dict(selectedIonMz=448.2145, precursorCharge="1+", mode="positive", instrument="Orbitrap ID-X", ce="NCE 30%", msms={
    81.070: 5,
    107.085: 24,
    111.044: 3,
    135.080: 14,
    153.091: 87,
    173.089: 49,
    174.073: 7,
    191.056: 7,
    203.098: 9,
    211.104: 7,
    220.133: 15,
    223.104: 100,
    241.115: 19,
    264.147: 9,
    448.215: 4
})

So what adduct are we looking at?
[M+H]+
Calculate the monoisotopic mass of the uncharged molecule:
447.2082
Which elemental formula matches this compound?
C22H27F2N5O3
Can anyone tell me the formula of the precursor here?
C22H28F2N5O3+
What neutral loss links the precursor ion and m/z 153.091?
C13H15F2N5O
Translate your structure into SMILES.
CC(F)(F)c1ccc(Cn2cc(CCNC(=O)C34CCC(C(=O)O)(CC3)CC4)nn2)nc1
